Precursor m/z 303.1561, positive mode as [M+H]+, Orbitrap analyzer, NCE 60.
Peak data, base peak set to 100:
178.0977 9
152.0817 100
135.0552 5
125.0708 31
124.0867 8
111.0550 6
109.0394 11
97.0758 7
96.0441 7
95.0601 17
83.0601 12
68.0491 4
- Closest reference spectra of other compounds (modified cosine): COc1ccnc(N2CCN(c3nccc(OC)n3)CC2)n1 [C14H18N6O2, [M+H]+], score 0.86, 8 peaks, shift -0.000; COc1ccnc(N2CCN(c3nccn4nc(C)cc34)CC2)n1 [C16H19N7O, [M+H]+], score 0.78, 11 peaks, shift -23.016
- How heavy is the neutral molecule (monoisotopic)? 302.1491
- Candidate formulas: C10H23FN2O7 (-0.4 ppm), C14H18N6O2 (-1.0 ppm), C19H20F2O (+2.0 ppm), C9H21F3N6S (-4.1 ppm), C11H24F2N2O3S (+4.1 ppm); 13 CHNOPSFCl formulas within 5 ppm
- Which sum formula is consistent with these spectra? C14H18N6O2
- What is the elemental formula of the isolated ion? C14H19N6O2+
- Product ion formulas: 178.0977 C9H12N3O+, 152.0817 C7H10N3O+, 135.0552 C7H7N2O+, 124.0867 C6H10N3+, 111.0550 C5H7N2O+, 109.0394 C5H5N2O+, 83.0601 C4H7N2+, 68.0491 C4H6N+
- Write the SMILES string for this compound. COc1ccnc(N2CCN(c3nccn(C)c3=O)CC2)n1
